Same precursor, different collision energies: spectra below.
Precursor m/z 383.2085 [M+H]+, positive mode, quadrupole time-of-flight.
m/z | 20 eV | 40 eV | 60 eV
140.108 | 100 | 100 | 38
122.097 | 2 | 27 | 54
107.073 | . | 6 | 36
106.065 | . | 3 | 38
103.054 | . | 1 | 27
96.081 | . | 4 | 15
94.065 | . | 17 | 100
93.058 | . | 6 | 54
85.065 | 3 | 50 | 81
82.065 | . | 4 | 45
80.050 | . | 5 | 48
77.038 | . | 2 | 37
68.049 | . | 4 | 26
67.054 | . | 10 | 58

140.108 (C8H14NO+) is most intense at low collision energy but is overtaken by 94.065 (C6H8N+) at high collision energy.
Question: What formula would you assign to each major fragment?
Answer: 140.108 C8H14NO+; 122.097 C8H12N+; 107.073 C7H9N+; 106.065 C7H8N+; 103.054 C8H7+; 96.081 C6H10N+; 94.065 C6H8N+; 93.058 C6H7N+
Question: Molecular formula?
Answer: C21H26N4O3
Question: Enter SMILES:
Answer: C#CCN(CC1CCCO1)C(=O)NCCc1ccc(-c2nc(CC)no2)cc1
